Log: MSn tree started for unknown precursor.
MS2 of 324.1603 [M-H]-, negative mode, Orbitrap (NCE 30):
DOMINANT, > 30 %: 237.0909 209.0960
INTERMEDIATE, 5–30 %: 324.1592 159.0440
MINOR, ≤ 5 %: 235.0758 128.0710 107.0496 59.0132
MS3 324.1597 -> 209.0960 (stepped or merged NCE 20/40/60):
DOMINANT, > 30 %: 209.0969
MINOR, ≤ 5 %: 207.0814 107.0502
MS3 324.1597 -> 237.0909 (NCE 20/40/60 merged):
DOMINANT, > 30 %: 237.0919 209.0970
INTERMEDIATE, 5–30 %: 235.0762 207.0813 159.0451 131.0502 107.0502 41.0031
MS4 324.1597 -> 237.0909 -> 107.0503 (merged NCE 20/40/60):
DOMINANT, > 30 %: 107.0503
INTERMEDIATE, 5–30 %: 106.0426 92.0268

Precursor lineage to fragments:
C20H22NO3- -(C5H9NO2)-> C15H13O-
C20H22NO3- -(C4H9NO)-> C16H13O2- -(C9H6O)-> C7H7O-
{"formula": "C20H23NO3", "smiles": "Cc1ccc(C(CC(=O)N2CCOCC2)c2ccccc2)c(O)c1"}
